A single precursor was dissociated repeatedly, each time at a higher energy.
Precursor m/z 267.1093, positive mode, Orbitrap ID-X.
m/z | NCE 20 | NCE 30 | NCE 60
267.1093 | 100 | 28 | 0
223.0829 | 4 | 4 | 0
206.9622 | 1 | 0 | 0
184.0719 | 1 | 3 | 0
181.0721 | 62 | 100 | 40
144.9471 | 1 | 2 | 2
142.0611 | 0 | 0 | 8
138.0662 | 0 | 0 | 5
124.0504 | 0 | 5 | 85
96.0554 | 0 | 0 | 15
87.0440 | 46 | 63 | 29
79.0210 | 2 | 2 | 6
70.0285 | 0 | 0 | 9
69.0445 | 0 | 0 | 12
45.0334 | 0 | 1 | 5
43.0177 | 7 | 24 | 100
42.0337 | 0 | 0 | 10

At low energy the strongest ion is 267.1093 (C11H15N4O4+), but at high energy 43.0177 (C2H3O+) outgrows it.
{"adduct": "[M+H]+", "formula": "C11H14N4O4", "name": "Doxofylline", "smiles": "Cn1c(=O)c2c(ncn2CC2OCCO2)n(C)c1=O"}
